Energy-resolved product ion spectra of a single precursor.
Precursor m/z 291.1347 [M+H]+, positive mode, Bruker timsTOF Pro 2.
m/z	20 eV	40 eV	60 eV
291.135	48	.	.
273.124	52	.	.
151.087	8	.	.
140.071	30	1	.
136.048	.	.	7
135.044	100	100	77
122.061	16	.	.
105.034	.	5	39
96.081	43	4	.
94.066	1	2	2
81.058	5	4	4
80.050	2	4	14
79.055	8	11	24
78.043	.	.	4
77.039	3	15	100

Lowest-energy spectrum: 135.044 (C8H7O2+) on top. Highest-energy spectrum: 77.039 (C6H5+) on top.
{"fragments": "273.124 C15H17N2O3+; 140.071 C7H10NO2+; 135.044 C8H7O2+; 122.061 C7H8NO+; 105.034 C7H5O+; 96.081 C6H10N+; 80.050 C5H6N+; 79.055 C6H7+", "formula": "C15H18N2O4", "smiles": "O=C(NCc1cccc2c1OCO2)N1CC(O)(C2CC2)C1"}
